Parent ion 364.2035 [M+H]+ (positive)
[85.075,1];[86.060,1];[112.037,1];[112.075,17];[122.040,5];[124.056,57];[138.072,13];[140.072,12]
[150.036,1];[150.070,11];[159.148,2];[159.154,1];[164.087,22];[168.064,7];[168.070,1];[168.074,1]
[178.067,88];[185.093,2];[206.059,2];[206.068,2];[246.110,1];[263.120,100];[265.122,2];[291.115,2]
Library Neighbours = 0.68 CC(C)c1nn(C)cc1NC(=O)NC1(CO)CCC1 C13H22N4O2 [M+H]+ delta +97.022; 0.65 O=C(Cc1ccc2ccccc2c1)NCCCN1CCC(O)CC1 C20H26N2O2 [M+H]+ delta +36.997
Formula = C19H26FN3O3
Fragments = 263.120 C14H16FN2O2+; 178.067 C10H9FNO+; 164.087 C10H11FN+; 150.070 C9H9FN+; 138.072 C8H9FN+; 124.056 C7H7FN+; 122.040 C7H5FN+; 112.075 C6H10NO+
Groups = amide, lactam, benzene ring, aryl fluoride
Smiles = CCN(CC(=O)NC(C)(C)C)C(=O)C1CC(=O)N(c2ccccc2F)C1
Instrument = Bruker timsTOF Pro 2
Collision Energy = 40 eV
Ccs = 189.6
